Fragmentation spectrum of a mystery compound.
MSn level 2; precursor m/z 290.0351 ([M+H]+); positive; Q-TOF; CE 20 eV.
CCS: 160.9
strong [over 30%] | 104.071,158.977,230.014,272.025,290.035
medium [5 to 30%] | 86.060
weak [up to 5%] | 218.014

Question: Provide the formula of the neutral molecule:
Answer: C12H13Cl2NO3
Question: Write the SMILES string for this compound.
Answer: CN(CCC(=O)O)C(=O)Cc1ccc(Cl)cc1Cl
